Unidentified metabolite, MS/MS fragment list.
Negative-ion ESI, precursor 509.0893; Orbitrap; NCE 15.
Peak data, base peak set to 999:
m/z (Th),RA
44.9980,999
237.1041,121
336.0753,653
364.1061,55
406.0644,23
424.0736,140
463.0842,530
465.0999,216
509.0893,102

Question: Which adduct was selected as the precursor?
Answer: [M+HCOO]-
Question: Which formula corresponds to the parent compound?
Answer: C21H16F4N4O2S
Question: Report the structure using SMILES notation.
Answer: CNC(=O)c1ccc(N2C(=S)N(c3ccc(C#N)c(C(F)(F)F)c3)C(=O)C2(C)C)cc1F
Question: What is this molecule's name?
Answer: Enzalutamide
